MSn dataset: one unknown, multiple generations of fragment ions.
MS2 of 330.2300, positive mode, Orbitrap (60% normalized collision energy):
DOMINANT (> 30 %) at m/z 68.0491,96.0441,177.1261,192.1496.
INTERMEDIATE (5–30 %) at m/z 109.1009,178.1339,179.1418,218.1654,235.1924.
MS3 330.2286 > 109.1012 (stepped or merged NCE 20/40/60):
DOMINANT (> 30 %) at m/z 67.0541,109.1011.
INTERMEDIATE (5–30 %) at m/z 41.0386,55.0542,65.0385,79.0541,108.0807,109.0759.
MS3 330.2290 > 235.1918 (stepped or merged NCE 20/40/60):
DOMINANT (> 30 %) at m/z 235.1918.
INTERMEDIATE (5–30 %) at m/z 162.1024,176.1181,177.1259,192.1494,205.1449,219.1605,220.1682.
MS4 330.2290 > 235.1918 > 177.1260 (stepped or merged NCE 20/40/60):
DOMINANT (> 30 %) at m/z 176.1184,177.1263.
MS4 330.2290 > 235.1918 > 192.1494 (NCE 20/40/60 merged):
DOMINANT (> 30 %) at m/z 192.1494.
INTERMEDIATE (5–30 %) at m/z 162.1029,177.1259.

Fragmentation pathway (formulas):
C18H28N5O+ -(C5H5NO)-> C13H23N4+ -(C3H8N)-> C10H15N3+
C18H28N5O+ -(C5H5NO)-> C13H23N4+ -(C2H5N)-> C11H18N3+
- What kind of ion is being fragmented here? [M+H]+
- What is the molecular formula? C18H27N5O
- Annotated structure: Cc1nc(N2CCN(Cc3coc(C)n3)CC2)cc(C(C)(C)C)n1
